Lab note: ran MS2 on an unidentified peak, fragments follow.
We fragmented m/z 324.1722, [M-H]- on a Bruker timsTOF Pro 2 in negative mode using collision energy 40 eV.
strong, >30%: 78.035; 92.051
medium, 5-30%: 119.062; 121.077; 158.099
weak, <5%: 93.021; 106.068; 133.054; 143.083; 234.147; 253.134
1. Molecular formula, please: C19H23N3O2
2. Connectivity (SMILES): CN(Cc1ncccc1C(=O)O)C1CCCN(c2ccccc2)C1
